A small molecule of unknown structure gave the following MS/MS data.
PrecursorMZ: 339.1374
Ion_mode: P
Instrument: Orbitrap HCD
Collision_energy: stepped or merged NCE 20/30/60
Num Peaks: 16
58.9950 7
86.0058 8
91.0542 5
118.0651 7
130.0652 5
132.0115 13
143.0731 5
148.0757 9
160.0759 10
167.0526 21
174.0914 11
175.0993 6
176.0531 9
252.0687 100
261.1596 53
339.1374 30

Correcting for [M+H]+, the parent compound comes out at 339.1374 - 1.0073 = 338.1301 Da.
A 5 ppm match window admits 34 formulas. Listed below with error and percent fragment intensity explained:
C16H22N2O4S +0.3 ppm, 100%
C11H23ClN6O2S +2.8 ppm, 77%
C17H15FN6O +2.9 ppm, 59%
C9H19FN8O3S +4.8 ppm, 78%
The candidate C16H22N2O4S wins on explained fragment intensity; error +0.3 ppm, RDBE 7.
Formulas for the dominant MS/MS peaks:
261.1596 C15H21N2O2+, loss of CH2O2S
252.0687 C12H14NO3S+, loss of morpholine (C4H9NO)
174.0914 C11H12NO+, loss of C5H11NO3S
167.0526 C9H11OS+, loss of C7H12N2O3
132.0115 C4H6NO2S+, loss of C12H17NO2
Fragment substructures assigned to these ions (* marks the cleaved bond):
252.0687 *Cc1cc(C2NC(C(=O)O)CS2)ccc1OC
174.0914 *c1ccc(*)c(CN2CCOCC2)c1
132.0115 *C1NC(C(=O)O)CS1
Likely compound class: Organic acids and derivatives > Carboxylic acids and derivatives > Amino acids, peptides, and analogues
The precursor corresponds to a C16H22N2O4S species with structure COc1ccc(C2NC(C(=O)O)CS2)cc1CN1CCOCC1.
